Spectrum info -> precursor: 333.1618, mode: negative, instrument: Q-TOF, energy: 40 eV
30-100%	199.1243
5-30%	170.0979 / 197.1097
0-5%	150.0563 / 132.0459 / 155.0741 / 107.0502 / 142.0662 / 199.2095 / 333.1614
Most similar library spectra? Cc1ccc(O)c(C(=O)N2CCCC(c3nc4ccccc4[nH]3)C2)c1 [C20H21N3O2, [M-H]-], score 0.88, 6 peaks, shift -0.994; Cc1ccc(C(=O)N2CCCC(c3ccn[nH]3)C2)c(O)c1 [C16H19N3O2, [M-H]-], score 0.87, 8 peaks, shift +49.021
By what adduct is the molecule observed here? [M-H]-
What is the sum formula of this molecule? C21H22N2O2
What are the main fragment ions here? 199.1243 C13H15N2-; 197.1097 C13H13N2-; 170.0979 C12H12N-
Please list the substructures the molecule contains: amide; phenol; benzene ring; indole; piperidine
SMILES: Cc1ccc(C(=O)N2CCC(c3cc4ccccc4[nH]3)CC2)c(O)c1
